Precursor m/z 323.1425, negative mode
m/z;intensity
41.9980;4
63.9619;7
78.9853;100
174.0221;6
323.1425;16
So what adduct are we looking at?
[M-H]-
Candidate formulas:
C10H25N6O2PS (+0.1 ppm), C16H24N2O3S (-3.0 ppm), C12H26ClN4O2P (+4.9 ppm); 20 CHNOPSFCl formulas within 5 ppm
Which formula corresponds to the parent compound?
C16H24N2O3S
Fragment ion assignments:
78.9853 CH3O2S-; 63.9619 O2S-; 41.9980 CNO-
Which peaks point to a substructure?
41.9980 = cyanate
Predicted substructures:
sulfone, urea, benzene ring, pyrrolidine
Putative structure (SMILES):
CC(C)(C)c1ccc(NC(=O)N2CCC(S(C)(=O)=O)C2)cc1
MS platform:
Orbitrap ID-X
Which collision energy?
NCE 20
